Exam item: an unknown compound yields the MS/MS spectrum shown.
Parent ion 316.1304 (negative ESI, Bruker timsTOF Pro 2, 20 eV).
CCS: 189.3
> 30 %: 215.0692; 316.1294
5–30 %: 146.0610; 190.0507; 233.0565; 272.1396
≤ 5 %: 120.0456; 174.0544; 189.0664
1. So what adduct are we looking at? [M-H]-
2. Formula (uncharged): C16H19N3O4
3. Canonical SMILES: CC(C)(C)c1noc(C(C)NC(=O)c2cccc(C(=O)O)c2)n1
